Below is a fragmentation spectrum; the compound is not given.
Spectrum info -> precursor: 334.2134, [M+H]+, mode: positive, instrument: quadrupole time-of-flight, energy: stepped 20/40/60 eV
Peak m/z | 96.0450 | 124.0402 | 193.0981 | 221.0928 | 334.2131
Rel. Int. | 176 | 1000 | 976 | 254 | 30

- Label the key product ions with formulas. 221.0928 C11H13N2O3+, 193.0981 C10H13N2O2+, 124.0402 C6H6NO2+, 96.0450 C5H6NO+
- Which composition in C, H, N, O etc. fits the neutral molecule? C18H27N3O3
- Unsaturation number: 7
- Can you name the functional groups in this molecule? amide, pyrrolidine
- Which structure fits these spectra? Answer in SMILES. C1CCCC(CNC(=O)C2CCCN2C(=O)c2coc(CC)n2)C1
- Which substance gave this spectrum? N-(cyclohexylmethyl)-1-(2-ethyl-1,3-oxazole-4-carbonyl)pyrrolidine-2-carboxamide
